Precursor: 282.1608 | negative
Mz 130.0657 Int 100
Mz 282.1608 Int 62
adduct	[M-H]-
neutral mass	283.1685
candidate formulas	C9H25N5O3S (+0.9 ppm), C17H21N3O (-1.4 ppm), C9H23ClFN7 (-2.4 ppm), C10H18FN9 (+4.1 ppm); 6 CHNOPSFCl formulas within 5 ppm
formula	C17H21N3O
fragments	130.0657 C9H8N-
smiles	O=C(Cc1c[nH]c2ccccc12)NC1CN2CCC1CC2
instrument	Orbitrap ID-X
collision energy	NCE 45%
